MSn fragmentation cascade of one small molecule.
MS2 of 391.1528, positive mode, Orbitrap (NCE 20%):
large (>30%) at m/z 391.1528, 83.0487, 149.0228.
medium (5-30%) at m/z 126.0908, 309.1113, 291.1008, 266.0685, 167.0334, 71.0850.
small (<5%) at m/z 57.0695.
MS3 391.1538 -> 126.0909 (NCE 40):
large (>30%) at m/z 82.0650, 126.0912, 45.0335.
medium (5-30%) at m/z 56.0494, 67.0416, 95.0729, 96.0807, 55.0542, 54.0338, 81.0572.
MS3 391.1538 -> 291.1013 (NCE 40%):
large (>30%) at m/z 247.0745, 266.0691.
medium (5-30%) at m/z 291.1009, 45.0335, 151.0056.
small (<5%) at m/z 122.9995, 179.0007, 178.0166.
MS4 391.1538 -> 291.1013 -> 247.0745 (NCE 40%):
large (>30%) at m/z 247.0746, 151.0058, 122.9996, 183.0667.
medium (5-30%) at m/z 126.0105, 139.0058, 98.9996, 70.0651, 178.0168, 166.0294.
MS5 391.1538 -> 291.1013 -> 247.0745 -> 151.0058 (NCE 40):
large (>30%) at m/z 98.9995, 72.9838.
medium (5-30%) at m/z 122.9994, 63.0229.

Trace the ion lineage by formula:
C19H24ClN4O3+ -(C12H12ClN3O2)-> C7H12NO+
ADDUCT	[M+H]+
FORMULA	C19H23ClN4O3
SMILES	c1ccc(-n2nc(C(=O)N3CCOCC34CCOC4)nc2CCC)c(Cl)c1
